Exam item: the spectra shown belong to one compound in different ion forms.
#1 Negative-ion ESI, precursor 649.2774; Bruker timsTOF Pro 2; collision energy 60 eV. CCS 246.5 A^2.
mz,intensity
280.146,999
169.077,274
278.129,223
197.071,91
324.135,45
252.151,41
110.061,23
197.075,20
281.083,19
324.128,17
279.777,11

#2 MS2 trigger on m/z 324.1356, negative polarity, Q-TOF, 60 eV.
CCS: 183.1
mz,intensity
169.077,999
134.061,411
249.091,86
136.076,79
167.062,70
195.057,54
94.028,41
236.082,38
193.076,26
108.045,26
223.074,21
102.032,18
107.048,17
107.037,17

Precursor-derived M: 325.1423 from 649.2774 as [2M-H]-, 325.1429 from 324.1356 as [M-H]-.
1. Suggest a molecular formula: C18H19N3O3
2. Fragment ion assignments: from the [M-H]- precursor, 236.082 C14H10N3O-, 195.057 C12H7N2O-, 169.077 C11H9N2-, 167.062 C11H7N2-, 94.028 C5H4NO-
3. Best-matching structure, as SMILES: Cc1nc(-c2ccccc2)ncc1C(=O)N1CCCCC1C(=O)O
